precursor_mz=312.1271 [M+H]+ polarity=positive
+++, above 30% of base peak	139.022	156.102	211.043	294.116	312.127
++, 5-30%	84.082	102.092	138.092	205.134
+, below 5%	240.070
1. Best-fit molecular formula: C15H21NO4S
2. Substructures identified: amide; sulfone; alcohol; benzene ring; piperidine
3. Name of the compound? 1-(4-hydroxypiperidin-1-yl)-3-(4-methylbenzenesulfonyl)propan-1-one
4. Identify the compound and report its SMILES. Cc1ccc(S(=O)(=O)CCC(=O)N2CCC(O)CC2)cc1
5. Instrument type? Bruker timsTOF Pro 2
6. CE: 20 eV
7. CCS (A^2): 174.6
